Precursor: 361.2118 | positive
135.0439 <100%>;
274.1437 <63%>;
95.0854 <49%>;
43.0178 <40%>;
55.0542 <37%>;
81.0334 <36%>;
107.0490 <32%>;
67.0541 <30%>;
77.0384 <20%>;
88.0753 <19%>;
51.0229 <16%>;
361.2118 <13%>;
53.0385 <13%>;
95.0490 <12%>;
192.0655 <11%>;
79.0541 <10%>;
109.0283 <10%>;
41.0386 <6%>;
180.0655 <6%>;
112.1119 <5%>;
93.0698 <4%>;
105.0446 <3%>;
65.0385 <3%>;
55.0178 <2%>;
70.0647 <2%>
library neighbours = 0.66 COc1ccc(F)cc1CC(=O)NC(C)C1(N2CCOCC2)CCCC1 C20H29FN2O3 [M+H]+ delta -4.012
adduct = [M+H]+
formula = C20H28N2O4
fragments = 274.1437 C16H20NO3+, 135.0439 C8H7O2+, 107.0490 C7H7O+, 95.0854 C7H11+, 81.0334 C5H5O+, 67.0541 C5H7+, 55.0542 C4H7+, 43.0178 C2H3O+
smiles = O=C(NCC1(N2CCOCC2)CCCCC1)C1COc2ccccc2O1
name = N-{[1-(morpholin-4-yl)cyclohexyl]methyl}-2,3-dihydro-1,4-benzodioxine-2-carboxamide
instrument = Orbitrap ID-X, MSn scans merged into one pseudo-MS2
collision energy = NCE 20/30/40/60 merged
